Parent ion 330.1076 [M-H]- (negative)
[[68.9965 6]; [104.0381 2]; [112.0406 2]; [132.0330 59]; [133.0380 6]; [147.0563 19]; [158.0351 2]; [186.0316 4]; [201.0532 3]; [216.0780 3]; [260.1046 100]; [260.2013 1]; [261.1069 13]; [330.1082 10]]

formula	C14H16F3N3O3
fragments	260.1046 C13H14N3O3-, 147.0563 C8H7N2O-, 132.0330 C7H4N2O-, 68.9965 CF3-
smiles	COc1ccn2c(C(=O)NC(C)(C)C(O)C(F)(F)F)cnc2c1
name	7-methoxy-N-(4,4,4-trifluoro-3-hydroxy-2-methylbutan-2-yl)imidazo[1,2-a]pyridine-3-carboxamide
instrument	Bruker timsTOF Pro 2
collision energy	20/40/60 eV combined
ccs	171.7
